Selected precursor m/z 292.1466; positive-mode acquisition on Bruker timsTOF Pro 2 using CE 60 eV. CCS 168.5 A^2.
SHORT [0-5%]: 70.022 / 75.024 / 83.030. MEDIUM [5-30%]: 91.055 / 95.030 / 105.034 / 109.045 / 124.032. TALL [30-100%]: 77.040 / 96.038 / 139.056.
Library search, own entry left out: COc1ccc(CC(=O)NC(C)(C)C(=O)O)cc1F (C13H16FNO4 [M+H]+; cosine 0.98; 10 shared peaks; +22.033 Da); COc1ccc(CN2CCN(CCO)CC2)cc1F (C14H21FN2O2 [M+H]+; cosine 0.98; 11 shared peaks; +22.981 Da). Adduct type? [M+H]+. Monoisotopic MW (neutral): 291.1383. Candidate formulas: C13H23FNO3P (-2.2 ppm), C14H23ClFNO2 (-2.8 ppm), C15H18FN3O2 (+3.5 ppm), C18H17N3O (+7.4 ppm), C12H22FN3O2S (-8.1 ppm); 21 CHNOPSFCl formulas within 10 ppm. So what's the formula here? C15H18FN3O2. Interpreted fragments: 139.056 C8H8FO+; 109.045 C7H6F+; 105.034 C7H5O+; 96.038 C6H5F+; 95.030 C6H4F+; 91.055 C7H7+; 83.030 C5H4F+. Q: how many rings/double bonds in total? 8. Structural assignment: COc1ccc(CN2CCC(c3nc(C)no3)C2)cc1F.
